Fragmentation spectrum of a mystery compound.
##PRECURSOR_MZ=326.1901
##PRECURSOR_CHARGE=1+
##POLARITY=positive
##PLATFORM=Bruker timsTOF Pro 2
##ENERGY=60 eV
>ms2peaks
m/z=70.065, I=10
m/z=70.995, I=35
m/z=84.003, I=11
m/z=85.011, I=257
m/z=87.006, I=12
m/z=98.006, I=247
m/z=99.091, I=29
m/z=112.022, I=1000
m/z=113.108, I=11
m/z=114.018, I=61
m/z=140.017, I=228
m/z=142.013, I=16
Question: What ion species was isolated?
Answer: [M+H]+
Question: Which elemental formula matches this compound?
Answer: C16H27N3O2S
Question: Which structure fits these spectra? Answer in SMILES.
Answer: CC(C)(C)C(O)CN1CCN(C(=O)CCc2cscn2)CC1
Question: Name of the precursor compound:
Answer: 1-[4-(2-hydroxy-3,3-dimethylbutyl)piperazin-1-yl]-3-(1,3-thiazol-4-yl)propan-1-one
